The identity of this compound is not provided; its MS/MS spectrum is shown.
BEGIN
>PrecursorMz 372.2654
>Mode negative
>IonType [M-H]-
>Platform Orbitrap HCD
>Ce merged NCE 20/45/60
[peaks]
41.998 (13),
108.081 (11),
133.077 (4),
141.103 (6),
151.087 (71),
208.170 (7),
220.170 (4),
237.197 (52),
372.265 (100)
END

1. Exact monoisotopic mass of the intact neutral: 373.2729
2. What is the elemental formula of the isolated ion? C22H34N3O2-
3. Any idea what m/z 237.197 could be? C14H25N2O-
4. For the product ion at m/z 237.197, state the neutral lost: C8H9NO
5. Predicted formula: C22H35N3O2
6. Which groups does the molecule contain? amide, piperidine
7. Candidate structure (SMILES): Cc1[nH]c(C(=O)N2CCC(CC(=O)NC3CCCCCC3)CC2)c(C)c1C
8. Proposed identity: N-cycloheptyl-2-[1-(3,4,5-trimethyl-1H-pyrrole-2-carbonyl)piperidin-4-yl]acetamide
